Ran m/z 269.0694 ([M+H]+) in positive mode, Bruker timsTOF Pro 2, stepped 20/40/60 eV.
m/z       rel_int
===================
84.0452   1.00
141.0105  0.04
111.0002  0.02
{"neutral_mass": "268.0615", "formula": "C12H13ClN2O3", "precursor_ion": "C12H14ClN2O3+", "fragments": "141.0105 C7H6ClO+; 84.0452 C4H6NO+", "groups": "amide; lactam; benzene ring; aryl chloride", "smiles": "O=C1CC(NC(=O)COc2ccc(Cl)cc2)CN1"}
